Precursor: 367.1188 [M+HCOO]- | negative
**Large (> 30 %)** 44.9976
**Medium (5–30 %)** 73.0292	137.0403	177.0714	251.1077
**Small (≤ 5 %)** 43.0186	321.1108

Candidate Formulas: C10H22ClF3N4S (+0.1 ppm), C8H19ClN10S (+0.8 ppm), C15H18F4O3 (+4.3 ppm); 30 CHNOPSFCl formulas within 5 ppm
Formula: C15H18F4O3
Fragments: 251.1077 C14H16FO3-; 137.0403 C8H6FO-; 73.0292 C3H5O2-
Smiles: CC(C)(CC(O)(CO)C(F)(F)F)c1cc(F)cc2c1OCC2
Instrument: Orbitrap ID-X, MSn scans merged into one pseudo-MS2
Collision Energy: NCE 15/20/40/60 merged
